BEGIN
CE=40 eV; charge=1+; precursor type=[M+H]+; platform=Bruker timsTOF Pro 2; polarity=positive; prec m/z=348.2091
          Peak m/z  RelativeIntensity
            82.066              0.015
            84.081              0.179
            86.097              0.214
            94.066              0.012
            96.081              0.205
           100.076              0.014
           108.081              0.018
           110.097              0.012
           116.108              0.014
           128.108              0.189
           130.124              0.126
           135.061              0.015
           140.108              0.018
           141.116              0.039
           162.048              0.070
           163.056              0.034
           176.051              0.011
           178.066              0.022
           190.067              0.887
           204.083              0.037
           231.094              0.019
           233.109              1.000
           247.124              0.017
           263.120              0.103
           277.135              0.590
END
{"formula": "C19H26FN3O2", "smiles": "CN(CC(O)CN1CCC(c2noc3cc(F)ccc23)CC1)C1CC1"}
